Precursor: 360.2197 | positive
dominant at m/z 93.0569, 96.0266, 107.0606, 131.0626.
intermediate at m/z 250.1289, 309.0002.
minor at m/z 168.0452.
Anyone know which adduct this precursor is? [M+H]+. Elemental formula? C19H26FN5O. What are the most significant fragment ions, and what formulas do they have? 107.0606 C6H7N2+. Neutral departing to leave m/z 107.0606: C13H20FN3O. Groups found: lactam, secondary amine, pyridine, pyrazole, aryl fluoride. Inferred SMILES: CCN1C(=O)CCC(CNC(C)c2cncc(F)c2)C1c1cnn(C)c1. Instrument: Bruker timsTOF Pro 2. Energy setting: 60 eV. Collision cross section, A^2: 207.9.
